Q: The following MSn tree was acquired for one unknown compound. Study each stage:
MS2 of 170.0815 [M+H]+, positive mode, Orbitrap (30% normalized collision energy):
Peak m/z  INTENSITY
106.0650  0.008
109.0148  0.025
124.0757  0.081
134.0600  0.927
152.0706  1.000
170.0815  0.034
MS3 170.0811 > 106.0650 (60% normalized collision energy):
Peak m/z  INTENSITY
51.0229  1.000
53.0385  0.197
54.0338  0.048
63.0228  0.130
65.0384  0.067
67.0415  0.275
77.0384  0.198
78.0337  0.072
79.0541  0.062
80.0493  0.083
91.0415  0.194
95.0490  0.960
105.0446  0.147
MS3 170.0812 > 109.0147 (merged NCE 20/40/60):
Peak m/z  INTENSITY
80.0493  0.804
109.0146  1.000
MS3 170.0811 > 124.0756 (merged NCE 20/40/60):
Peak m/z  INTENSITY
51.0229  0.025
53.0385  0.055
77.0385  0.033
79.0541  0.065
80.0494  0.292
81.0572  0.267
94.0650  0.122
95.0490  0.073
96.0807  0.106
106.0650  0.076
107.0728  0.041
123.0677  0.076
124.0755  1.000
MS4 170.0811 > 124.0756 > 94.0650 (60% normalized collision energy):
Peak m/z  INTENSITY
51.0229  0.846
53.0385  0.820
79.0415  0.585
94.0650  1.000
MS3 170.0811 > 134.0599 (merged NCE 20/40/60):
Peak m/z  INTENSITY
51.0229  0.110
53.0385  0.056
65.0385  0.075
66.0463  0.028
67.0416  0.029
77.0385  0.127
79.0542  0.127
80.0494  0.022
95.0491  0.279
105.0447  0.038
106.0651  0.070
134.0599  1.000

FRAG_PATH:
C8H12NO3+ -(CH4O3)-> C7H8N+
C8H12NO3+ -(CH2O2)-> C7H10NO+ -(CH2O)-> C6H8N+
C8H12NO3+ -(H4O2)-> C8H8NO+
Formula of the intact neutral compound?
C8H11NO3
Pathway, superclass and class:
Alkaloids / Nicotinic acid alkaloids / Pyridine alkaloids
Please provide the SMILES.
Cc1ncc(CO)c(CO)c1O
So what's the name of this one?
pyridoxine
Reported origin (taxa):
Homo sapiens, Escherichia coli
